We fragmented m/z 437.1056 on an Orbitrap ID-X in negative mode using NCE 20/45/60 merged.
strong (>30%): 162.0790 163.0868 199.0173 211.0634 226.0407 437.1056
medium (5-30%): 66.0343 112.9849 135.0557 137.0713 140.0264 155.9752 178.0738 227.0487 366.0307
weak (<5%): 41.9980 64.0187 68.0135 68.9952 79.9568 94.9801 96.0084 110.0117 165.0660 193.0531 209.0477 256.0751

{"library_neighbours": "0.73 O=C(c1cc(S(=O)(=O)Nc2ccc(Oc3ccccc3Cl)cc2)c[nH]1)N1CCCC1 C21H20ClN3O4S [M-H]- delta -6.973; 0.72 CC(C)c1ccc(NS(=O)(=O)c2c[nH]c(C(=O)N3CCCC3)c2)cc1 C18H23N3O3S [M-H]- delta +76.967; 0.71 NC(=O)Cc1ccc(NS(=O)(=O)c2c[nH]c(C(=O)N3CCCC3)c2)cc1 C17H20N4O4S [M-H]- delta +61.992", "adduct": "[M-H]-", "formula": "C19H23ClN4O4S", "smiles": "Cc1ccc(Cl)cc1NC(=O)CN(C)S(=O)(=O)c1c[nH]c(C(=O)N2CCCC2)c1", "name": "N-(5-CHLORO-2-METHYLPHENYL)-2-[N-METHYL5-(PYRROLIDINE-1-CARBONYL)-1H-PYRROLE-3-SULFONAMIDO]ACETAMIDE"}
